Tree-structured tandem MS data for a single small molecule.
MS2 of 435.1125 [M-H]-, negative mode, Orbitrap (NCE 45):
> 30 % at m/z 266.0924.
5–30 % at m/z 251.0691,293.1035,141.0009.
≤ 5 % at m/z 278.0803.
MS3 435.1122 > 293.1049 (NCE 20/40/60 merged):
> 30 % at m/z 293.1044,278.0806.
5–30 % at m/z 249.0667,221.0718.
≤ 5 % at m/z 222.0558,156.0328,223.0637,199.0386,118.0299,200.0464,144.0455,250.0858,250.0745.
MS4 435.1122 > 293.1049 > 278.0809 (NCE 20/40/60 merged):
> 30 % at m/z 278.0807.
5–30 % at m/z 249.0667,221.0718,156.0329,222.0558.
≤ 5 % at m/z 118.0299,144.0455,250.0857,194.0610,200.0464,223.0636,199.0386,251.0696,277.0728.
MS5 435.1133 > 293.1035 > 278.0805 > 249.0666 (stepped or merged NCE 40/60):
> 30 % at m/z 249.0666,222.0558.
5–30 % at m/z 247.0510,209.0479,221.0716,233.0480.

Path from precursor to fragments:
C22H19N4O4S- -(C6H6O2S)-> C16H13N4O2- -(CH3)-> C15H10N4O2- -(HN2)-> C15H9N2O2-
What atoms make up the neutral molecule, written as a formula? C22H20N4O4S
Connectivity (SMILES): COc1ccc(-c2cc3nc4c(c(=O)n3[nH]2)CN(S(=O)(=O)c2ccccc2)CC4)cc1
